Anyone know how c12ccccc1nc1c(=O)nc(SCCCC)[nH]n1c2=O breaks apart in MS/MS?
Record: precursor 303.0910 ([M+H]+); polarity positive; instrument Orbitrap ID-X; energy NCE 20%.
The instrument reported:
• 55.054 — 6;
• 147.055 — 7;
• 163.050 — 5;
• 215.056 — 47;
• 247.028 — 14;
• 303.091 — 100
